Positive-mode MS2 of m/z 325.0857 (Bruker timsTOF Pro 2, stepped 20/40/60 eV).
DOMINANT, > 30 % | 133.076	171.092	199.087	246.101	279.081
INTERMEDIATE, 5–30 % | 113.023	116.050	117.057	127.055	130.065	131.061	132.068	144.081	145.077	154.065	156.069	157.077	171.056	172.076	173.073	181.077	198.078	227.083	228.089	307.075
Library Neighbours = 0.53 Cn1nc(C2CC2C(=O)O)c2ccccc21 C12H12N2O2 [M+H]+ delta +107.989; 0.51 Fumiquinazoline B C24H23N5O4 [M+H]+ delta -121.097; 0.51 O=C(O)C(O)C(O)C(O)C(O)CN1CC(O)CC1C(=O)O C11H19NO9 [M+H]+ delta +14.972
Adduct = [M+H]+
Formula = C14H16N2O5S
Fragments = 279.081 C13H15N2O3S+, 246.101 C13H14N2O3+, 199.087 C12H11N2O+, 171.092 C11H11N2+, 157.077 C10H9N2+, 154.065 C11H8N+, 133.076 C8H9N2+, 116.050 C8H6N+
Smiles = C1CN(S(C)(=O)=O)c2cccc(NC(=O)C3CC3C(=O)O)c21
